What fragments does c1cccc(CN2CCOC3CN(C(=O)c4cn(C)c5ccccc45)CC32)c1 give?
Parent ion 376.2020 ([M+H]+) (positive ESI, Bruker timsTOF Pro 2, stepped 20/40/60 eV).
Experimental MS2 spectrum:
(376.202;19) "C23H26N3O2+"
(248.107;14)
(158.061;100) "C10H8NO+"
(155.082;5) "C7H11N2O2+"
(130.066;10) "C9H8N+"
(111.056;4)
(103.055;3) "C8H7+"
(91.055;11) "C7H7+"
Collision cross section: 196.8
